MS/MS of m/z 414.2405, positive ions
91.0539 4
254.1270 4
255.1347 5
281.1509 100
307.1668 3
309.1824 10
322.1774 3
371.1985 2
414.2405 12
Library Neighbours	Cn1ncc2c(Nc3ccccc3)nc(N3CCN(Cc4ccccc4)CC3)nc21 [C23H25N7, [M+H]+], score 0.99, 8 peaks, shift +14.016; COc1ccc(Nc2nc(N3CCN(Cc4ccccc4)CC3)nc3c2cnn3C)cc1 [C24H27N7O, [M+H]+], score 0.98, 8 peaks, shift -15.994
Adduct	[M+H]+
Candidate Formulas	C19H38F2NO2PS (+0.8 ppm), C24H27N7 (+1.0 ppm), C14H33FN7O4P (+4.0 ppm), C18H29F2N7O2 (-4.5 ppm); 32 CHNOPSFCl formulas within 5 ppm
Formula	C24H27N7
Smiles	c1cc(Nc2nc(N3CCN(Cc4ccccc4)CC3)nc3c2cnn3C)ccc1C
Instrument	Orbitrap ID-X
Collision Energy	NCE 30
